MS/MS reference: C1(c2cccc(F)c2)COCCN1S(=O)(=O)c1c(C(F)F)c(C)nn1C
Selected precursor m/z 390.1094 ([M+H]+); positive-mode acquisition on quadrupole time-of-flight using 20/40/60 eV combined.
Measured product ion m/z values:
# TALL, > 30 %
390.1096 [C16H19F3N3O3S+]
# MEDIUM, 5–30 %
147.0736 [C6H9F2N2+], 159.0737, 232.0557, 252.0622
# SHORT, ≤ 5 %
104.0313, 105.0397, 127.0675, 131.0426, 148.0880, 209.0202
Collision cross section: 173.0
